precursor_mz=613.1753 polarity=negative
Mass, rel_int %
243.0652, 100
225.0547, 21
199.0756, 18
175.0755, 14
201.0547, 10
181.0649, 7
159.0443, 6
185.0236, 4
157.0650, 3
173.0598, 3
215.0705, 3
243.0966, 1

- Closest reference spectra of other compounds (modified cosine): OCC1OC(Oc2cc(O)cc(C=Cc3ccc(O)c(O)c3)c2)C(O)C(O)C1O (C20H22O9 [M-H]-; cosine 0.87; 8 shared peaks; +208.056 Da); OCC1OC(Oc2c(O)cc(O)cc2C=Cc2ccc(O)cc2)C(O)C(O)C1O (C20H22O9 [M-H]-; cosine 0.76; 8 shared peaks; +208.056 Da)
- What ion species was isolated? [M+HCOO]-
- Which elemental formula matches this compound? C26H32O14
- Identify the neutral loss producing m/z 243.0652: C13H22O12
- Rings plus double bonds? 11
- Which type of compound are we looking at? Stilbene glycosides
- Identify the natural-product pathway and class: Shikimates and Phenylpropanoids > Stilbenoids > Monomeric stilbenes
- What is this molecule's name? Mulberroside A
- Structure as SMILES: OCC1OC(Oc2cc(O)cc(C=Cc3ccc(OC4OC(CO)C(O)C(O)C4O)cc3O)c2)C(O)C(O)C1O
- Taxonomic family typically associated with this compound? Moraceae
- Instrument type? Orbitrap ID-X
- Collision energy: NCE 60
